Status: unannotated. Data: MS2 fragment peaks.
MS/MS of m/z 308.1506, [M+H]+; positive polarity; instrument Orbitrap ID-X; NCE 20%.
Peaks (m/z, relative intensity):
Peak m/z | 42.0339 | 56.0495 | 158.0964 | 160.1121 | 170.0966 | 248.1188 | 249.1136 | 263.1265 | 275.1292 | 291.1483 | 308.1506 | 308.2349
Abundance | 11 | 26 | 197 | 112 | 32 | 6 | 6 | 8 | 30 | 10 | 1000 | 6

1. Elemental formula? C17H17N5O
2. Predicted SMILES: c1ccc(C2(c3nc(-c4ccncn4)no3)CCNCC2)cc1
